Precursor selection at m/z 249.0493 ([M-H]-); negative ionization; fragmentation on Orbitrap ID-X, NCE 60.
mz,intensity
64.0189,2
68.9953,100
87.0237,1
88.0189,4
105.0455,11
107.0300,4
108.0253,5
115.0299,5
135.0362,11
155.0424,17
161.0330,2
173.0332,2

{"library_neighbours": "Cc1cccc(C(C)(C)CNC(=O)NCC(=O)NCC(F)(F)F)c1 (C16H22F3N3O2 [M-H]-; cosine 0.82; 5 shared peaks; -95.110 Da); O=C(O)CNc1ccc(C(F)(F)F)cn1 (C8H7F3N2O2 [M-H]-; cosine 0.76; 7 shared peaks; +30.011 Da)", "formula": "C9H9F3N2O3", "precursor_ion": "C9H8F3N2O3-", "fragments": "155.0424 C7H5F2N2-, 105.0455 C6H5N2-, 68.9953 CF3-", "groups": "carboxylic acid, pyrazole, trifluoromethyl", "smiles": "O=C(O)Cn1nc(C(F)(F)F)c2c1CCOC2"}
